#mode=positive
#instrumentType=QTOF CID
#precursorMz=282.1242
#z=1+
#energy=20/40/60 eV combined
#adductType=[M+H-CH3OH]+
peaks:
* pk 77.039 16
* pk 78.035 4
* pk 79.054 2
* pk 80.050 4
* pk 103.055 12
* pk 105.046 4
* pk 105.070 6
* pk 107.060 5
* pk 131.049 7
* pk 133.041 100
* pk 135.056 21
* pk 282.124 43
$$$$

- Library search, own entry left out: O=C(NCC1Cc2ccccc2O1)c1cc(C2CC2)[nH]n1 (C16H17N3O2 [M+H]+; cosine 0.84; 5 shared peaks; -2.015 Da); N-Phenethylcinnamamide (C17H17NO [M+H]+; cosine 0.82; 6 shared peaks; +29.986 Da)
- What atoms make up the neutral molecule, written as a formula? C17H19N3O3
- Interpreted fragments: 135.056 C7H7N2O+, 133.041 C7H5N2O+, 131.049 C9H7O+, 103.055 C8H7+, 77.039 C6H5+
- Any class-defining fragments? 77.039 = phenyl
- Present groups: ester; amide; methoxy; benzene ring; pyrazole
- What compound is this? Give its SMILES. COC(=O)c1cccc(CCNC(=O)c2n[nH]c3c2CCC3)c1
